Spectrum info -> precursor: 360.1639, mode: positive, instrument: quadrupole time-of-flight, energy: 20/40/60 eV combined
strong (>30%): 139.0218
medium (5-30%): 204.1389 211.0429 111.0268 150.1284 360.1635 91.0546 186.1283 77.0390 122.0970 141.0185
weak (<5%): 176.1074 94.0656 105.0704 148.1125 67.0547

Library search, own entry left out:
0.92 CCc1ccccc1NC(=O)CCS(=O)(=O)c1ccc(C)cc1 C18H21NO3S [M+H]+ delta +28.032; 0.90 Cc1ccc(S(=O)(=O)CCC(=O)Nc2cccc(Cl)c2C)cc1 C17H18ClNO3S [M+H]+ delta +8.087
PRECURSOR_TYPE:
[M+H]+
Neutral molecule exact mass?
359.1555
Which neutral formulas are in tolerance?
C20H25NO3S (+3.1 ppm), C12H22ClN9O2 (-5.2 ppm), C17H21N5O4 (-7.6 ppm); 61 CHNOPSFCl formulas within 10 ppm
Molecular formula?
C20H25NO3S
Label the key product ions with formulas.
211.0429 C10H11O3S+, 204.1389 C13H18NO+, 150.1284 C10H16N+, 139.0218 C7H7OS+, 111.0268 C6H7S+
Top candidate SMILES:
CCc1cccc(CC)c1NC(=O)CCS(=O)(=O)c1ccc(C)cc1
